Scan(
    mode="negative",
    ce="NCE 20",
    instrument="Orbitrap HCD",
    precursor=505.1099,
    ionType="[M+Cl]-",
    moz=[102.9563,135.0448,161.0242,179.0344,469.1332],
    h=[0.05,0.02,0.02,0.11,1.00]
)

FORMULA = C21H26O12
SMILES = O=C(C=Cc1ccc(O)c(O)c1)OC1C(O)C=CC(OC2OC(CO)C(O)C(O)C2O)C1O
